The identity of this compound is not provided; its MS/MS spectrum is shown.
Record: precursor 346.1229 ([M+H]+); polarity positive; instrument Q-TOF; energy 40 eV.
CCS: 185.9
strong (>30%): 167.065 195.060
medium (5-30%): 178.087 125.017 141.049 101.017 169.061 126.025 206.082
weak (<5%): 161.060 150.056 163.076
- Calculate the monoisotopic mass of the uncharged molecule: 345.1147
- What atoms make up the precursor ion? C17H20N3O3S+
- Loss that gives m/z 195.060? C8H9NO2
- Write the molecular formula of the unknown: C17H19N3O3S
- Structure, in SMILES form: CC(Sc1nccn1C1CC1)C(=O)Nc1ccc2c(c1)OCCO2
